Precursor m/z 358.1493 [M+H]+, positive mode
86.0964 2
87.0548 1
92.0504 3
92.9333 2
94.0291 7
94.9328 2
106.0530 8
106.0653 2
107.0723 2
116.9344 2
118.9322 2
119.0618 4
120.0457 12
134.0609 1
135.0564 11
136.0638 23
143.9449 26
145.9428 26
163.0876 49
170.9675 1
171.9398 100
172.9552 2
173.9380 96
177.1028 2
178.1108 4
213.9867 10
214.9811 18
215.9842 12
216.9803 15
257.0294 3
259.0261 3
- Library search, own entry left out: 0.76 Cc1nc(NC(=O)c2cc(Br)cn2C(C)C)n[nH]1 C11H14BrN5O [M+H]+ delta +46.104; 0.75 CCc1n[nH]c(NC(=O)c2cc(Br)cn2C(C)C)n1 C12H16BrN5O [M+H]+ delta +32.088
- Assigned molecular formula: C16H28BrN3O
- Which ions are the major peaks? 214.9811 C7H8BrN2O+; 213.9867 C8H9BrNO+; 178.1108 C10H14N2O+; 171.9398 C5H3BrNO+; 163.0876 C9H11N2O+; 143.9449 C4H3BrN+; 119.0618 C7H7N2+
- How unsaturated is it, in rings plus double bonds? 4
- Substructure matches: amide; tertiary amine; aryl bromide
- Structure, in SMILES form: CC(C)N(CCNC(=O)c1cc(Br)cn1C(C)C)C(C)C
- Instrument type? Bruker timsTOF Pro 2
- Which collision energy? 60 eV
- Collision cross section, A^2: 181.1
